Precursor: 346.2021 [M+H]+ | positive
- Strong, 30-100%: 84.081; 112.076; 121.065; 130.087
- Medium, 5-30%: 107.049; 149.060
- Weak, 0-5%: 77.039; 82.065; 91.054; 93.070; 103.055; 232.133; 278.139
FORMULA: C20H27NO4
GROUPS: carboxylic acid, amide, benzene ring, pyrrolidine
SMILES: c1ccc(CCC(=O)N2CCC(C)(C(=O)O)C2)cc1OC1CCCC1
INSTRUMENT: Bruker timsTOF Pro 2
COLLISION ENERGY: 40 eV
CCS: 189.5
